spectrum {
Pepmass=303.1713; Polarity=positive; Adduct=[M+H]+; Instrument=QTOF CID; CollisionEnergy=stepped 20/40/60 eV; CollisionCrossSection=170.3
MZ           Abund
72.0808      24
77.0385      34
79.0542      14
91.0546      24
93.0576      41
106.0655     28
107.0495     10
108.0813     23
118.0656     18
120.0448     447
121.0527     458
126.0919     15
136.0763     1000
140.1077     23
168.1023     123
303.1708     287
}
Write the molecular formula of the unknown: C17H22N2O3. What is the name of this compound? N-cyclopropyl-1-(2-methoxyphenyl)-N-methyl-6-oxopiperidine-3-carboxamide. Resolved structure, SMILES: COc1ccccc1N1CC(C(=O)N(C)C2CC2)CCC1=O.
